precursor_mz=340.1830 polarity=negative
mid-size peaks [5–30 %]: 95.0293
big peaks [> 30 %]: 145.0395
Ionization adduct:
[M-H]-
Anyone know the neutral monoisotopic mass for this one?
341.1903
Which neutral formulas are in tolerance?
C20H24FN3O (-0.2 ppm), C10H22F3N9O (+1.0 ppm), C17H25F2N3O2 (-3.5 ppm), C16H33Cl2NO2 (+4.2 ppm); 15 CHNOPSFCl formulas within 5 ppm
What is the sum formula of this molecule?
C20H24FN3O
SMILES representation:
CCN(CC)CCN1C(=O)c2ccccc2NC1c1cccc(F)c1
MS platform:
Orbitrap ID-X
Which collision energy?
20% (normalized)
